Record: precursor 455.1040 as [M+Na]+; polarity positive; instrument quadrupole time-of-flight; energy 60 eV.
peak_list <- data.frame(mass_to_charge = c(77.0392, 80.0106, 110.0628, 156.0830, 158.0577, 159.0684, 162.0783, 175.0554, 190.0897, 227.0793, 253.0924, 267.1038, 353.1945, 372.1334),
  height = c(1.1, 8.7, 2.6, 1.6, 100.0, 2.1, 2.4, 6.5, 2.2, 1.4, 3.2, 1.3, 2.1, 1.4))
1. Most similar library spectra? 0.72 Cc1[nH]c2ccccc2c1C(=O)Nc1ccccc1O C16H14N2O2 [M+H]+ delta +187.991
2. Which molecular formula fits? C21H21FN2O5S
3. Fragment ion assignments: 158.0577 C8H9NNaO+; 80.0106 C2H3NNaO+
4. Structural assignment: COc1ccccc1N(CC(=O)N(C)Cc1ccco1)S(=O)(=O)c1ccc(F)cc1
5. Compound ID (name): N-[(furan-2-yl)methyl]-2-[N-(2-methoxyphenyl)-4-fluorobenzenesulfonamido]-N-methylacetamide
